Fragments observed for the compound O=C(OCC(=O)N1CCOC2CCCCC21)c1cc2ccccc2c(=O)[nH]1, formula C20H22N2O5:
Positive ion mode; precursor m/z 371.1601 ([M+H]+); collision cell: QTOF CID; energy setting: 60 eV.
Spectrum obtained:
144.045 (999, C9H6NO+), 89.039 (565), 117.034 (139), 142.123 (23, C8H16NO+), 154.123 (22, C9H16NO+)
Collision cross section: 188.6
